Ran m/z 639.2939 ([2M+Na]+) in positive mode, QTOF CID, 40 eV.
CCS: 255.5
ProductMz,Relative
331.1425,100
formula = C19H20N2O2
fragments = 331.1425 C19H20N2NaO2+
